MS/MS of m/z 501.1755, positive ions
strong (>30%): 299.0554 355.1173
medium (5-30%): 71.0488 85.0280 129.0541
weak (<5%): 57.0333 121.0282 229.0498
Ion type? [M+H]+. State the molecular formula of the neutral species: C26H28O10. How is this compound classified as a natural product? Shikimates and Phenylpropanoids; Flavonoids. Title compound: Baohuoside II. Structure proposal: C1(O)C(Oc2c(-c3ccc(O)cc3)oc3c(CC=C(C)C)c(O)cc(O)c3c2=O)OC(C)C(O)C1O. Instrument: Orbitrap ID-X. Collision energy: merged NCE 15/20/60.
